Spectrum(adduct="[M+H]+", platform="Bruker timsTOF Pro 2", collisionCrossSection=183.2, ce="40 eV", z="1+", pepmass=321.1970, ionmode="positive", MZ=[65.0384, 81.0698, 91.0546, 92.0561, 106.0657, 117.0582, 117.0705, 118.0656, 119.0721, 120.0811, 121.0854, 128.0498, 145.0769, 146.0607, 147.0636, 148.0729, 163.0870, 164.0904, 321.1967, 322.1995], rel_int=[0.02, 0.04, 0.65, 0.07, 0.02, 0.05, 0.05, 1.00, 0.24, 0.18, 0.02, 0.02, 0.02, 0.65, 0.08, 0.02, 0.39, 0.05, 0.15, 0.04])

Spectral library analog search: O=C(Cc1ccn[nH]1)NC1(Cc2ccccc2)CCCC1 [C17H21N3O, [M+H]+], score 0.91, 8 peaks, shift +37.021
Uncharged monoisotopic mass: 320.1889
Candidate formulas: C18H25FN2O2 (-0.9 ppm), C21H24N2O (+2.7 ppm), C16H24F4N2 (+6.8 ppm); 18 CHNOPSFCl formulas within 10 ppm
What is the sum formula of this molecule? C21H24N2O
Key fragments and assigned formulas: 163.0870 C9H11N2O+, 146.0607 C9H8NO+, 120.0811 C8H10N+, 118.0656 C8H8N+, 91.0546 C7H7+
Predicted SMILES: C1CCC(NC(=O)C2CC2c2cccnc2)C1Cc1ccccc1
What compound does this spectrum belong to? N-(2-benzylcyclopentyl)-2-(pyridin-3-yl)cyclopropane-1-carboxamide
